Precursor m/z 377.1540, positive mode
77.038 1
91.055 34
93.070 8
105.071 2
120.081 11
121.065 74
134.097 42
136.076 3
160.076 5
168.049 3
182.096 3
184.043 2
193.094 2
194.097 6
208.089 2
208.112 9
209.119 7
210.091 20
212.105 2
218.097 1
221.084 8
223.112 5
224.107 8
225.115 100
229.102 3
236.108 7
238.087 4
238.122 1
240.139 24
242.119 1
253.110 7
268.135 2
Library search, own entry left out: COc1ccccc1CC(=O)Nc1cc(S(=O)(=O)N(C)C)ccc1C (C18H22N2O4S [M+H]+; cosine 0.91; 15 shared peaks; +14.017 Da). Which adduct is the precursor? [M+H]+. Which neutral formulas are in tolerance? C13H30Cl2N4O2S (+0.2 ppm), C15H23F2N4O3P (-2.3 ppm), C19H24N2O4S (+2.8 ppm); 109 CHNOPSFCl formulas within 10 ppm. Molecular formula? C19H24N2O4S. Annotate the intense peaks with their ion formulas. 240.139 C16H18NO+, 134.097 C9H12N+, 121.065 C8H9O+, 120.081 C8H10N+, 91.055 C7H7+. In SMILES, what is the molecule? N(C)(C)S(=O)(=O)c1cc(C)c(C)c(NC(=O)Cc2ccccc2OC)c1. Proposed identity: N-[5-(dimethylsulfamoyl)-2,3-dimethylphenyl]-2-(2-methoxyphenyl)acetamide. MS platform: Bruker timsTOF Pro 2. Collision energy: 40 eV. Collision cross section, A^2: 193.7.
